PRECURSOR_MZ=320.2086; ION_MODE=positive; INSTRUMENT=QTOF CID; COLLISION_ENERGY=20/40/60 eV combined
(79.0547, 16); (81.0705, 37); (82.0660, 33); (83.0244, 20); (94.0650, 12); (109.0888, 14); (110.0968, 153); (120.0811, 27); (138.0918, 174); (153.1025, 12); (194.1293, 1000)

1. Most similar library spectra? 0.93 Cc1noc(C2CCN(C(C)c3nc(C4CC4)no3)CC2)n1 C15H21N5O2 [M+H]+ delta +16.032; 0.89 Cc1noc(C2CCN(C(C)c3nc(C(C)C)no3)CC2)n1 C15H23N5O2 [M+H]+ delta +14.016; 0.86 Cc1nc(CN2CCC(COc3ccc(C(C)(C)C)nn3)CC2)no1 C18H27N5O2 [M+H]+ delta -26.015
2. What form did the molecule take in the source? [M+H]+
3. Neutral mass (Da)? 319.2008
4. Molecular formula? C16H25N5O2
5. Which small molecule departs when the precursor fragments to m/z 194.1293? C6H10N2O
6. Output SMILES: Cc1noc(C2CCN(C(C)c3nc(C(C)(C)C)no3)CC2)n1
7. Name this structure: 1-[1-(3-tert-butyl-1,2,4-oxadiazol-5-yl)ethyl]-4-(3-methyl-1,2,4-oxadiazol-5-yl)piperidine
